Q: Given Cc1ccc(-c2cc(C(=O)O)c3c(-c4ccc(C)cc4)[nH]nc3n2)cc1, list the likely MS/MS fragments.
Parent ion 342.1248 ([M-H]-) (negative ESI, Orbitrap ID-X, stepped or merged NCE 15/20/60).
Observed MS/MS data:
64.0186(0.04)
130.0654(0.03)
180.0683(0.07)
181.0761(0.36)
271.1230(0.03)
298.1346(1.00)
342.1246(0.07)
